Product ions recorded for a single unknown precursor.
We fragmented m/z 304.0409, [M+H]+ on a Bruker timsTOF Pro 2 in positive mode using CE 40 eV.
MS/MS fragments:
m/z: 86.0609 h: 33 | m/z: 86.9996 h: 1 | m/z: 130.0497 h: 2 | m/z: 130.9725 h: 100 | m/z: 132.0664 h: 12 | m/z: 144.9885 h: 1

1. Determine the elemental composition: C12H14ClNO4S
2. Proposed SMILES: C(=O)(CCc1ccc(Cl)s1)N1CCOC(C(=O)O)C1
